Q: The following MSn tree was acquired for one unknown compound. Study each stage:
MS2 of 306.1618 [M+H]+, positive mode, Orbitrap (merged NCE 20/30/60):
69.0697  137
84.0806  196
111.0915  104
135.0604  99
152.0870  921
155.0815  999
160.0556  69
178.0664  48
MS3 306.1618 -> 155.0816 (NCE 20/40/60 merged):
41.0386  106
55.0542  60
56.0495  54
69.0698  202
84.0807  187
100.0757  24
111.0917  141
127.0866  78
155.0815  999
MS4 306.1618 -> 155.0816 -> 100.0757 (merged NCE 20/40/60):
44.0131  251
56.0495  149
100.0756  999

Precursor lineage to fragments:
C16H21FN3O2+ -(C9H10FN)-> C7H11N2O2+ -(C2HNO)-> C5H10NO+
1. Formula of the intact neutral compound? C16H20FN3O2
2. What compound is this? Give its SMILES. O=C1NCCCCC1NC(=O)N1CCc2c(F)cccc2C1
